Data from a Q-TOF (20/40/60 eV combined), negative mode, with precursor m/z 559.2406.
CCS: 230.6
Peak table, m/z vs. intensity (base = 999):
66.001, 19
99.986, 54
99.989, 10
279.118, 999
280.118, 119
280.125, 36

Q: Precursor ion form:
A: [2M-H]-
Q: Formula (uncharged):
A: C14H20N2O2S
Q: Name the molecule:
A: 2-oxo-N-{spiro[4.5]decan-6-yl}-2,3-dihydro-1,3-thiazole-4-carboxamide
Q: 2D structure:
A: O=C(NC1CCCCC12CCCC2)c1csc(=O)[nH]1
